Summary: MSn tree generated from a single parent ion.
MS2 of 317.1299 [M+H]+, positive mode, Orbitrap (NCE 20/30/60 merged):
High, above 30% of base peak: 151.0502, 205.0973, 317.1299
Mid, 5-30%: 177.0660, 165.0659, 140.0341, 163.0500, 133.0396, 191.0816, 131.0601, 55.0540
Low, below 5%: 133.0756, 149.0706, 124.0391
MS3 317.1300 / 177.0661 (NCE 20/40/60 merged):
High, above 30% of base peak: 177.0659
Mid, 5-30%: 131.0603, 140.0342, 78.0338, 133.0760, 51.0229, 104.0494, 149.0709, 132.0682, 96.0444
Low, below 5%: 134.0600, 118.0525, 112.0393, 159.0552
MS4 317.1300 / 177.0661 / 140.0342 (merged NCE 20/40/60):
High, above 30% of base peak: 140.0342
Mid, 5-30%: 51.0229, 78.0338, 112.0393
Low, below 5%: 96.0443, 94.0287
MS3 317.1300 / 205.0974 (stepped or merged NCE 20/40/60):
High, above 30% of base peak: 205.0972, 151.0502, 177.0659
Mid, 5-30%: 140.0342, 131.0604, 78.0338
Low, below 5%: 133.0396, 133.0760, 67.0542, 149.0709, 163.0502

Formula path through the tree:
C17H18FN2O3+, minus C8H9FO gives C9H9N2O2+
C17H18FN2O3+, minus C6H5FO gives C11H13N2O2+
Formula	C17H17FN2O3
Smiles	O=C(O)c1ccc(N2CCC(Oc3ccc(F)cc3)CC2)nc1
Name	6-[4-(4-fluorophenoxy)piperidin-1-yl]pyridine-3-carboxylic acid
